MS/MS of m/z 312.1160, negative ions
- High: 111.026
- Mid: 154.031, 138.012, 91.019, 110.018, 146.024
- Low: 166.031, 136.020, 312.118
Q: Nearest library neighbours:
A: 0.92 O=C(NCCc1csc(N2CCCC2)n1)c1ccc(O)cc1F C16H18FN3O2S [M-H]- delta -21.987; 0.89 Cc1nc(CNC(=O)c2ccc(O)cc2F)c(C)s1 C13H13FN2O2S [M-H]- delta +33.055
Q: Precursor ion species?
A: [M-H]-
Q: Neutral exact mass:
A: 313.1227
Q: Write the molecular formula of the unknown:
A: C17H16FN3O2
Q: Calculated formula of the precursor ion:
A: C17H15FN3O2-
Q: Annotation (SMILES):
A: Cc1cccn2cc(CCNC(=O)c3ccc(O)cc3F)nc12
Q: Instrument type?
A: Bruker timsTOF Pro 2
Q: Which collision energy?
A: 40 eV
Q: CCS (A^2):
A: 178.0
